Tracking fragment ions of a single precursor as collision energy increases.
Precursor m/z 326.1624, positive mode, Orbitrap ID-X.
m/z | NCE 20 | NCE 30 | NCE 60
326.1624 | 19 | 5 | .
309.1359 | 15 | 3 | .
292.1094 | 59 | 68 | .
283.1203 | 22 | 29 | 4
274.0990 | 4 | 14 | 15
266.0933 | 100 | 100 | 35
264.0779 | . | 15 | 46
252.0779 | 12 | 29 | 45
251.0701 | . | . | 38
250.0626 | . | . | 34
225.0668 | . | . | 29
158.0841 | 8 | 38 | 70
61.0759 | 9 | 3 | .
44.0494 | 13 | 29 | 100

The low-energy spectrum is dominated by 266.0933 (C15H12N3O2+), the high-energy spectrum by 44.0494 (C2H6N+).
{"adduct": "[M+H]+", "fragments": "309.1359 C17H17N4O2+; 292.1094 C17H14N3O2+; 283.1203 C15H15N4O2+; 274.0990 C17H12N3O+; 266.0933 C15H12N3O2+; 264.0779 C15H10N3O2+; 252.0779 C14H10N3O2+; 251.0701 C14H9N3O2+", "formula": "C17H19N5O2", "class": "Organoheterocyclic compounds > Isoquinolines and derivatives > Isoquinoline quinones", "smiles": "c1(NCCN)ccc(NCCN)c2c1C(=O)c1ccncc1C2=O", "name": "Pixantrone"}
